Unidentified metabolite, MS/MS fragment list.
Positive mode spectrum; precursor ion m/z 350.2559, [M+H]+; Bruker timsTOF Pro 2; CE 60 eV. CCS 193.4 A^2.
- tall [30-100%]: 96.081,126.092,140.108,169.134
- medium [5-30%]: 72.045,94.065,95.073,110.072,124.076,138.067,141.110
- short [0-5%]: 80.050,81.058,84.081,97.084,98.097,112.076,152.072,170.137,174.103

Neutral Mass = 349.2478
Precursor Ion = C18H32N5O2+
Fragments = 169.134 C9H17N2O+; 140.108 C8H14NO+; 126.092 C7H12NO+; 124.076 C7H10NO+; 96.081 C6H10N+
Formula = C18H31N5O2
Rdbe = 6
Groups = amide; tertiary amine; piperidine; pyrazole
Smiles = Cc1cc(NC(=O)CN2CCC(C(=O)N(C)C)CC2)n(C(C)(C)C)n1
